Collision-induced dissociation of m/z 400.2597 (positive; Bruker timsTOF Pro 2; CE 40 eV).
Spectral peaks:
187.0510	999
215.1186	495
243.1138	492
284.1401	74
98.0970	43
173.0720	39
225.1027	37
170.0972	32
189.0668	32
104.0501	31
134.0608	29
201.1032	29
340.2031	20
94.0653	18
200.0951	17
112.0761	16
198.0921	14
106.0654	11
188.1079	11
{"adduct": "[M+H]+", "neutral_mass": "399.2522", "formula": "C23H33N3O3", "rdbe": "9", "smiles": "c1ccccc1-n1cc(OCC(C)C)c(C(=O)N2CCCC(OCCC)CC2)n1"}
